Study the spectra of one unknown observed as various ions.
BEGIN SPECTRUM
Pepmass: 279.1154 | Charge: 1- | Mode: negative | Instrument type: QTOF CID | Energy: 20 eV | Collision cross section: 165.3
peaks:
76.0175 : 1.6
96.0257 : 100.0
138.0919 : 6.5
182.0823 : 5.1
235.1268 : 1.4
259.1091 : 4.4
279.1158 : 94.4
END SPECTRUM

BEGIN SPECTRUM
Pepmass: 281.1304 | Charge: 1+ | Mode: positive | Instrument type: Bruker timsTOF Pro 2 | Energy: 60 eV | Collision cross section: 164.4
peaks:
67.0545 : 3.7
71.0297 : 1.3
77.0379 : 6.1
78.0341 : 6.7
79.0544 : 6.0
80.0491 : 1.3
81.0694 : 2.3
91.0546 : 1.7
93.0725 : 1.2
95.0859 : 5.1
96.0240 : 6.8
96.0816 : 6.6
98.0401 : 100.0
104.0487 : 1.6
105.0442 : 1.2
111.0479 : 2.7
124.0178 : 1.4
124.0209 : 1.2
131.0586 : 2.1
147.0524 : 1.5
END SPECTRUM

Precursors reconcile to 280.1227 from 279.1154 as [M-H]-; 280.1231 from 281.1304 as [M+H]+.
- Top-ranked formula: C14H17FN2O3
- Which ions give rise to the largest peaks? from the [M+H]+ precursor, 98.0401 C5H5FN+; 96.0816 C6H10N+; 96.0240 C5H3FN+; 78.0341 C5H4N+; 77.0379 C6H5+
- SMILES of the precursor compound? O=C(O)CC1CCCN(C(=O)c2ccncc2F)CC1
